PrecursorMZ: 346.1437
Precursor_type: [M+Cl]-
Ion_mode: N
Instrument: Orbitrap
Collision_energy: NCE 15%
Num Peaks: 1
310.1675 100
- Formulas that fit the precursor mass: C17H21N5O (-1.0 ppm), C14H30FNOS2 (-3.2 ppm), C12H21F4N5 (+3.2 ppm), C14H27F2NO2S (+4.0 ppm); 10 CHNOPSFCl formulas within 5 ppm
- From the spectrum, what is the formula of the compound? C17H21N5O
- What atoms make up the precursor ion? C17H21ClN5O-
- Top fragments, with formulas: 310.1675 C17H20N5O-
- Connectivity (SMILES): O=C(N1CCC(c2nn[nH]n2)C1)C1(c2ccccc2)CCCC1
